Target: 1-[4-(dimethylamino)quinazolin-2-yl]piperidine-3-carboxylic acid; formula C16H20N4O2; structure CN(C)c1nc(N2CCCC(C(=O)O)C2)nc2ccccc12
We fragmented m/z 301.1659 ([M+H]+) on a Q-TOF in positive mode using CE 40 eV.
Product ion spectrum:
strong (>30%): 255.161 227.129 283.156 301.167 190.098
medium (5-30%): 172.087 215.130 201.114
Collision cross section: 168.4
